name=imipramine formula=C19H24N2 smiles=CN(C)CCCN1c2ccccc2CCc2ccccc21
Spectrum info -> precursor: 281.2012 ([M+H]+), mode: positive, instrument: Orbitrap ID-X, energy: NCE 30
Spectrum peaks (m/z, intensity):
mass/charge      I(rel)
=======================
    86.0966         100
    58.0652          30
   208.1131           5
